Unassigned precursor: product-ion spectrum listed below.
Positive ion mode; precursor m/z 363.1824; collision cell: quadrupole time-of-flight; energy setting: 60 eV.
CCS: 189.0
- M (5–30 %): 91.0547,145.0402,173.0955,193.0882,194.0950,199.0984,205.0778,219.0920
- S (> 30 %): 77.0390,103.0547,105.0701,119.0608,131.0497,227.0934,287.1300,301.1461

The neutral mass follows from [M+H]+ as 363.1824 - 1.0073 = 362.1751 Da.
66 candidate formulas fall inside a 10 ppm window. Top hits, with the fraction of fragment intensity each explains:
C19H27N2O3P -2.2 ppm, 96%
C21H22N4O2 +2.3 ppm, 100%
C20H27ClN2O2 -2.7 ppm, 96%
Highest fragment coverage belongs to C21H22N4O2, which deviates by +2.3 ppm and has RDBE 13.
Fragment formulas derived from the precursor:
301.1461 C19H17N4+, loss of C2H6O2
287.1300 C18H15N4+, loss of C3H8O2
227.0934 C12H11N4O+, loss of C9H12O
199.0984 C11H11N4+, loss of C10H12O2
193.0882 C14H11N+, loss of C7H12N3O2
131.0497 C9H7O+, loss of C12H16N4O
105.0701 C8H9+, loss of C13H14N4O2
103.0547 C8H7+, loss of C13H16N4O2
77.0390 C6H5+, loss of C15H18N4O2; phenyl
Record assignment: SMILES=COCc1cccc(CC(=O)Nc2cccc(-c3nc(C4CC4)n[nH]3)c2)c1; formula=C21H22N4O2
